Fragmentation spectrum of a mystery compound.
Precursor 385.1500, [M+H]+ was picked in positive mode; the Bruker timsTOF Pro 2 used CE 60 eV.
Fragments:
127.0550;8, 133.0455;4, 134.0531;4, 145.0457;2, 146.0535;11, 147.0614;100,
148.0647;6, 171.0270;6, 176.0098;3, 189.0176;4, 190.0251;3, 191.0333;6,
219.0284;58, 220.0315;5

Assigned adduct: [M+H]+. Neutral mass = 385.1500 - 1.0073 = 384.1427 Da.
Taking C20H21FN4OS from the 118 candidates at 10 ppm (+1.9 ppm error, RDBE 12).
My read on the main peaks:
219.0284 C12H8FOS+, loss of C8H14N4
191.0333 C11H8FS+, loss of C9H14N4O
190.0251 C11H7FS+, loss of C9H15N4O
189.0176 C11H6FS+, loss of C9H16N4O
176.0098 C10H5FS+, loss of C10H17N4O
Proposed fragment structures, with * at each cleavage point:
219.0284 *C(=O)c1cc(-c2ccc(F)cc2)c(C)s1
191.0333 *c1cc(-c2ccc(F)cc2)c(C)s1
190.0251 *c1cc(-c2ccc(F)cc2)c(C)s1
189.0176 *c1cc(-c2ccc(F)cc2)c(C)s1
The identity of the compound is Cc1sc(C(=O)N2CCN(c3cnn(C)c3)CC2)cc1-c1ccc(F)cc1, formula C20H21FN4OS.
